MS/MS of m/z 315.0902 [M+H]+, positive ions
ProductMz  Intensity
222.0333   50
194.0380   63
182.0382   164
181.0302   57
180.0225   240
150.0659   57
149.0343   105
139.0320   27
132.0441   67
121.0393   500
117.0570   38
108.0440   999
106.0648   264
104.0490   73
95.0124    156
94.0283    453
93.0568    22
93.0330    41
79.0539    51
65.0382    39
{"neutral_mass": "314.0837", "formula": "C15H14N4O2S", "fragments": "194.0380 C8H8N3OS+, 182.0382 C7H8N3OS+, 181.0302 C7H7N3OS+, 180.0225 C7H6N3OS+, 150.0659 C7H8N3O+, 132.0441 C8H6NO+, 106.0648 C7H8N+, 104.0490 C7H6N+", "groups": "amide; thioether; benzene ring; furan", "name": "2-{[5-(furan-2-yl)-4-methyl-4H-1,2,4-triazol-3-yl]sulfanyl}-N-phenylacetamide", "smiles": "Cn1c(SCC(=O)Nc2ccccc2)nnc1-c1ccco1", "instrument": "Orbitrap ID-X", "collision_energy": "NCE 60%"}
